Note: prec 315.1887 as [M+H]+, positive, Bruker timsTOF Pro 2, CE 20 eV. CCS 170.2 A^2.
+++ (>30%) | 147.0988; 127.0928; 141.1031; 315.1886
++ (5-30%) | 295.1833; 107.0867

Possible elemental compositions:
C9H24F2N8S (+0.5 ppm), C16H24F2N2O2 (+2.7 ppm), C15H29ClF2O2 (-3.2 ppm); 23 CHNOPSFCl formulas within 10 ppm
Predicted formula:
C16H24F2N2O2
Fragment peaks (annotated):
147.0988 C8H13F2+, 141.1031 C7H13N2O+, 127.0928 C8H12F+
Annotation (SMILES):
CCC1(C(=O)N2CCCC3C(=O)NCC32)CCC(F)(F)CC1
